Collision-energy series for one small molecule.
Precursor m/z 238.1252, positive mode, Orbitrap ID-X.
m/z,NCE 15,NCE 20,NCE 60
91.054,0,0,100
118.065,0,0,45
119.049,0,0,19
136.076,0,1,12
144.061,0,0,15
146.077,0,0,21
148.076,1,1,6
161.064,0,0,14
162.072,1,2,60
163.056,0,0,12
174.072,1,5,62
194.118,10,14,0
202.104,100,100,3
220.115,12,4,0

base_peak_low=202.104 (C11H13BNO2+); base_peak_high=91.054 (C7H7+)
Adduct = [M+H]+
Formula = C11H16BNO4
Name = Epetraborole
Smiles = NCC1OB(O)c2c(OCCCO)cccc21
